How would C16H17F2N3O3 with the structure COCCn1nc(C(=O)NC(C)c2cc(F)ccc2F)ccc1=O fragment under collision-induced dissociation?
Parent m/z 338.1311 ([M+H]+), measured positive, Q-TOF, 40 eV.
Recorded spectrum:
msms = {75.023: (2, "C6H3+"), 80.014: (3, "C4H2NO+"), 101.039: 22, 121.046: 44, 123.056: 7, 138.067: 2, 141.052: (100, "C8H7F2+"), 151.051: 4, 166.062: 43, 181.061: (3, "C8H9N2O3+"), 306.104: (6, "C15H14F2N3O2+")}
Collision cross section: 181.9
